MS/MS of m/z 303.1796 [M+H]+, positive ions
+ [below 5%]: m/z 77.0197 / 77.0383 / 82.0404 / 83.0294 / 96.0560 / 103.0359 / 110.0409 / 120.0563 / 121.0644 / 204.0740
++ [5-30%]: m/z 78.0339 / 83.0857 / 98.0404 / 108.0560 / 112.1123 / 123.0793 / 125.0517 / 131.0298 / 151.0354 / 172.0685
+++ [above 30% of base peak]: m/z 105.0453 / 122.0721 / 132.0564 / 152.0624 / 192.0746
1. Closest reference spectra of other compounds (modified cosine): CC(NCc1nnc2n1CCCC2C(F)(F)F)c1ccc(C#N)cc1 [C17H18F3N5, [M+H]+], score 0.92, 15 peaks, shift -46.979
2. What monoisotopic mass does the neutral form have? 302.1718
3. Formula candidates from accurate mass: C14H21F3N4 (+1.6 ppm), C19H26OS (+6.2 ppm), C11H22N6O4 (+6.9 ppm); 19 CHNOPSFCl formulas within 10 ppm
4. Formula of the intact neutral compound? C14H21F3N4
5. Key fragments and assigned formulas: 192.0746 C7H9F3N3+, 132.0564 C7H6N3+, 105.0453 C6H5N2+
6. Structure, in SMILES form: FC(F)(F)C1CCCn2c(CNC3CCCCC3)nnc21
7. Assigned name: N-{[8-(trifluoromethyl)-5H,6H,7H,8H-[1,2,4]triazolo[4,3-a]pyridin-3-yl]methyl}cyclohexanamine
8. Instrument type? Bruker timsTOF Pro 2
9. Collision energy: 60 eV
10. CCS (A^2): 169.3
